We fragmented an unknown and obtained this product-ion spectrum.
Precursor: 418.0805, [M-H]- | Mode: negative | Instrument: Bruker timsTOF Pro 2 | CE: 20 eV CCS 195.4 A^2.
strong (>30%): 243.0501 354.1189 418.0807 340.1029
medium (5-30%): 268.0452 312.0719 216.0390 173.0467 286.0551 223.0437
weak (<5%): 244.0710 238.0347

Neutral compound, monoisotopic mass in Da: 419.0875. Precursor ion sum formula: C15H15F3N5O4S-. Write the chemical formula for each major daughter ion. 354.1189 C15H15F3N5O2-; 340.1029 C14H13F3N5O2-; 312.0719 C12H9F3N5O2-; 268.0452 C10H5F3N5O-; 244.0710 C10H9F3N3O-; 243.0501 C9H6F3N4O-; 223.0437 C9H5F2N4O-; 173.0467 C8H5N4O-. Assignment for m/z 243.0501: C9H6F3N4O-. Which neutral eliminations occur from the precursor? O2S (sulfur dioxide) to 354.1189. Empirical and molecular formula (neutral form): C15H16F3N5O4S. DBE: 9. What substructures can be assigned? amide, methoxy, pyrazole, trifluoromethyl. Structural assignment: c1(OC)ccc(-n2ncc(C(=O)NC3CS(=O)(=O)C3(C)C)c2C(F)(F)F)nn1.
